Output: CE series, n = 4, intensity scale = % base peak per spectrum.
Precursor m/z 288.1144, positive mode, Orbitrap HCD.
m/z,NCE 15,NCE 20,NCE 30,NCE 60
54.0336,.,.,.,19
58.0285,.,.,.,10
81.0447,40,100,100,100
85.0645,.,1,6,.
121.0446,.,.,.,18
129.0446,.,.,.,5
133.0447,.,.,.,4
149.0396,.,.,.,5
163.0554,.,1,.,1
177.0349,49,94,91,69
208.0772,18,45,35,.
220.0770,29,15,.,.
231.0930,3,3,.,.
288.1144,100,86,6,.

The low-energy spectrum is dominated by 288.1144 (C15H15FN3O2+), the high-energy spectrum by 81.0447 (C4H5N2+).
ADDUCT	[M+H]+
FRAGMENTS	220.0770 C12H11FNO2+, 208.0772 C11H11FNO2+, 177.0349 C10H6FO2+, 121.0446 C8H6F+, 81.0447 C4H5N2+, 54.0336 C3H4N+
FORMULA	C15H14FN3O2
SMILES	Cc1c(C(=O)N(C)Cc2cn[nH]c2)oc2ccc(F)cc12
